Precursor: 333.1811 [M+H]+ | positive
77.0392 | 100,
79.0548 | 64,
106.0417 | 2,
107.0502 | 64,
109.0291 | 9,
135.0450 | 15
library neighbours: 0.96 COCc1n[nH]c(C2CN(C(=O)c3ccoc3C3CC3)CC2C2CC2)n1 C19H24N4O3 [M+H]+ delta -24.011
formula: C18H24N2O4
smiles: NC(=O)C1CCOC1C1CCN(C(=O)c2ccoc2C2CC2)CC1
instrument: Bruker timsTOF Pro 2
collision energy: 60 eV
ccs: 178.8
